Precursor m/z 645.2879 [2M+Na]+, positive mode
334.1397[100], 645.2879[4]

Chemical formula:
C15H17N7O
Product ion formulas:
334.1397 C15H17N7NaO+
MS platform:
Bruker timsTOF Pro 2
Which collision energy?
20 eV
Collision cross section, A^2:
274.2
